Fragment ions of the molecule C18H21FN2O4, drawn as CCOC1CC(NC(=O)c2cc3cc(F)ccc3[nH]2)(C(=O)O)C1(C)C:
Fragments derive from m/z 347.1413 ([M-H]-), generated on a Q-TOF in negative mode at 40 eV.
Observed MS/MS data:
m/e  Abund  assignment
134.0415  100  C8H5FN-
203.0631  30  C11H8FN2O-
188.0397  12  C10H5FN2O-
133.0334  7  C8H4FN-
257.1094  7  C15H14FN2O-
303.1525  7  C17H20FN2O2-
161.0283  4  C9H4FNO-
231.0942  3  C13H12FN2O-
